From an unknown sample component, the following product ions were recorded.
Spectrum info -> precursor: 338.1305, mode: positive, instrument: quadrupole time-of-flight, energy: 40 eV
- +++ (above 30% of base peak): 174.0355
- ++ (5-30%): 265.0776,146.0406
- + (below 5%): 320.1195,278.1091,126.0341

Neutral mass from [M+H]+: 338.1305 - 1.0073 = 337.1232 Da.
My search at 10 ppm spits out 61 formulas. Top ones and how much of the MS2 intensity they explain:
C10H18F2N7O2P +1.4 ppm, 100%
C19H16FN3O2 +1.7 ppm, 100%
C11H15N9O4 -4.4 ppm, 100%
C12H13F2N9O +6.3 ppm, 100%
Explained-intensity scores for C19H16FN3O2 and C11H15N9O4 are indistinguishable; the molecular formula is C19H16FN3O2 (+1.7 ppm, RDBE 13).
Diagnostic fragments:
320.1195 C19H15FN3O+, loss of water (H2O)
265.0776 C16H10FN2O+, loss of C3H7NO
174.0355 C10H5FNO+, loss of C9H12N2O
146.0406 C9H5FN+, loss of C10H12N2O2
The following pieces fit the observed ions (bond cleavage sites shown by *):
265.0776 *c1ccc(NC(=O)c2cc(F)cc3cccnc23)cc1
174.0355 *C(=O)c1cc(F)cc2cccnc12
146.0406 *c1cc(F)cc2cccnc12
Record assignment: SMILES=CC(=O)N(C)c1ccc(NC(=O)c2cc(F)cc3cccnc23)cc1; formula=C19H16FN3O2
